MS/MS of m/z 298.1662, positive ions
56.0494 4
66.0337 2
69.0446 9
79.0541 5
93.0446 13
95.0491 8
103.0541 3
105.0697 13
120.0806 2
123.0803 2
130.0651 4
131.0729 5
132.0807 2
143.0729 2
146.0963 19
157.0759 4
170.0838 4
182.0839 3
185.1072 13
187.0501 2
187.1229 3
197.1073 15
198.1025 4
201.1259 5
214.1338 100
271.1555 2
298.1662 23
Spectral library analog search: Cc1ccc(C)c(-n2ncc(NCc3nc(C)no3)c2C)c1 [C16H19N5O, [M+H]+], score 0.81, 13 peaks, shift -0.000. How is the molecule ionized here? [M+H]+. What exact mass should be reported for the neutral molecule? 297.1590. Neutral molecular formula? C16H19N5O. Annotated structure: Cc1ccc(C)c(-n2ncc(NCc3noc(C)n3)c2C)c1. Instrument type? Orbitrap ID-X, MSn scans merged into one pseudo-MS2. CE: merged NCE 20/30/40/60.
